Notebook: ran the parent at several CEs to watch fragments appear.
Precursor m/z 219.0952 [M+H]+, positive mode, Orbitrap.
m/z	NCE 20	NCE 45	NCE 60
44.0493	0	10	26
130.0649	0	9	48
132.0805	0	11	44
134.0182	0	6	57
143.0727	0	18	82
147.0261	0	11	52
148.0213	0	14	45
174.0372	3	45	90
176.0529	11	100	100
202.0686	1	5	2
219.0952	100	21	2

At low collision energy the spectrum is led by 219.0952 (C12H15N2S+); at high energy, 176.0529 (C10H10NS+) takes over.
FRAGMENTS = 176.0529 C10H10NS+; 174.0372 C10H8NS+; 148.0213 C8H6NS+; 147.0261 C9H7S+; 134.0182 C8H6S+; 44.0493 C2H6N+
FORMULA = C12H14N2S
SMILES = c1cc(N2CCNCC2)c2ccsc2c1
NAME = 1-(Benzo[b]thiophen-4-yl)piperazine
